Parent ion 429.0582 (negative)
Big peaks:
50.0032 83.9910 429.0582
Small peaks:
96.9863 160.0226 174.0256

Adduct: [M-H]-. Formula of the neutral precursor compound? C21H14N6OS2. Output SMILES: O=c1c(N=Nc2nccs2)c(-c2ccccc2)[nH]n1-c1nc(-c2ccccc2)cs1. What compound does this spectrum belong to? BTSA1. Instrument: Orbitrap ID-X. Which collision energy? NCE 20/45/60 merged.
